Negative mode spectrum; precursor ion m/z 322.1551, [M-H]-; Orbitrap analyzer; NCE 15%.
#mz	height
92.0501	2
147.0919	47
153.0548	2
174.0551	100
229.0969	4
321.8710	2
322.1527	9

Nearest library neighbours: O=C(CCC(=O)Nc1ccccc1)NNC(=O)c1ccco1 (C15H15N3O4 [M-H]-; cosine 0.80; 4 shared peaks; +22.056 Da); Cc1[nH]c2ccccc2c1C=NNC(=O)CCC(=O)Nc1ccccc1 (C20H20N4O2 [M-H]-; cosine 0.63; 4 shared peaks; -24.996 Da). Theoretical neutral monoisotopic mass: 323.1634. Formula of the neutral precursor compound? C19H21N3O2. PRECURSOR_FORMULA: C19H20N3O2-. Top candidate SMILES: O=C(CCC(=O)NN=C(C)c1ccc(C)cc1)Nc1ccccc1.
